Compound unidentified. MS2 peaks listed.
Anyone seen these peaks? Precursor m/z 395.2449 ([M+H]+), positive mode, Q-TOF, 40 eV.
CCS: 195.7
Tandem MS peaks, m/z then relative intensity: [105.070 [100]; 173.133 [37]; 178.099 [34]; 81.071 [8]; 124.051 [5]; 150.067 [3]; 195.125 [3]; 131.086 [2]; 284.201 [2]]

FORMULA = C23H30N4O2
SMILES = Cc1cccc(C2(C(=O)NC3CCCN(c4ncc[nH]c4=O)C3)CCCCC2)c1
